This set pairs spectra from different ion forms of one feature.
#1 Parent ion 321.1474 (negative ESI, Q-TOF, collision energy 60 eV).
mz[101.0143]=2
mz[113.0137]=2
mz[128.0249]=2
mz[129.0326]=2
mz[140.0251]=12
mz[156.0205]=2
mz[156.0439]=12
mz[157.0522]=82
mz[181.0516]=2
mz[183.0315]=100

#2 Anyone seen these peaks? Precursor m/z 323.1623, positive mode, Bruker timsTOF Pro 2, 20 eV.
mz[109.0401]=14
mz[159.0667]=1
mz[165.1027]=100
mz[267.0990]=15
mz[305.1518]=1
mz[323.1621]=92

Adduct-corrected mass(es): 322.1547 from 321.1474 as [M-H]-; 322.1550 from 323.1623 as [M+H]+.
Chemical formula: C17H18N6O
Which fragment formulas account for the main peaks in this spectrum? from the [M-H]- precursor, 183.0315 C9H3N4O-, 157.0522 C8H5N4-, 140.0251 C8H2N3-
Inferred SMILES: CCC(C)n1nc(C(=O)Nc2nc3cc(C#N)ccc3[nH]2)cc1C
